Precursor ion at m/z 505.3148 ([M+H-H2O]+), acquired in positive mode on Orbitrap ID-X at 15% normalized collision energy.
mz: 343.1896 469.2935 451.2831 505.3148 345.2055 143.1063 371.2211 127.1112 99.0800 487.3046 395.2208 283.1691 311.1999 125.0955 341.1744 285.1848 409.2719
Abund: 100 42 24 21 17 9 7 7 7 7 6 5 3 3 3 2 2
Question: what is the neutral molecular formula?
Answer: C29H46O8
Question: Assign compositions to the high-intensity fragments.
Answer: 469.2935 C29H41O5+; 451.2831 C29H39O4+; 371.2211 C23H31O4+; 345.2055 C21H29O4+; 343.1896 C21H27O4+; 143.1063 C8H15O2+; 127.1112 C8H15O+; 99.0800 C6H11O+
Question: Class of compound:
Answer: Steroids and steroid derivatives
Question: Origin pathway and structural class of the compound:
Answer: Terpenoids > Steroids > Ecdysteroids
Question: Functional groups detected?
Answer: ester; ketone; alcohol; steroid-type tetracycle
Question: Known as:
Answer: 2-O-Acetyl-20-hydroxyecdysone
Question: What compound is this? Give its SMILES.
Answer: CC(=O)OC1CC2(C)C(CC1O)C(=O)C=C1C2CCC2(C)C(C(C)(O)C(O)CCC(C)(C)O)CCC12O
